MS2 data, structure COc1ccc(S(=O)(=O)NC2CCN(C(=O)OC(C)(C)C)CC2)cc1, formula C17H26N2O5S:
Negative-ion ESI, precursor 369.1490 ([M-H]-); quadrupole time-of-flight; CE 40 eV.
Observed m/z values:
strong (>30%): 269.098
medium (5-30%): 119.050 155.989 254.072
weak (<5%): 106.043 146.061 161.038 171.000 253.065
Ion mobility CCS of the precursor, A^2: 198.0
